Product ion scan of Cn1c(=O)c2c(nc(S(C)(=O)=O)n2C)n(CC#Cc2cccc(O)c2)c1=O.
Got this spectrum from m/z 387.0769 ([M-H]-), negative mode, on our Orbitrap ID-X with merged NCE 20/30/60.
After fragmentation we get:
high (> 30 %): 323.1139,257.0344 [C8H9N4O4S-],193.0728 [C8H9N4O2-],179.0573 [C7H7N4O2-]
mid (5–30 %): 387.0758 [C17H15N4O5S-],266.0924,200.0135,192.0651 [C8H8N4O2-],178.0495 [C7H6N4O2-],136.0515,122.0359
